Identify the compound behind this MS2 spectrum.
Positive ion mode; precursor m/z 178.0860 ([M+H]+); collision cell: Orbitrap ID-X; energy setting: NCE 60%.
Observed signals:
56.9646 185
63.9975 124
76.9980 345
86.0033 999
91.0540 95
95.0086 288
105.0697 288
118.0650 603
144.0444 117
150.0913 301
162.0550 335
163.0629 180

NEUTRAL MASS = 177.0790
FRAGMENTS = 163.0629 C9H9NO2+; 162.0550 C9H8NO2+; 150.0913 C9H12NO+; 118.0650 C8H8N+; 105.0697 C8H9+
FORMULA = C10H11NO2
SMILES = CN1CCc2ccc(C(=O)O)cc21
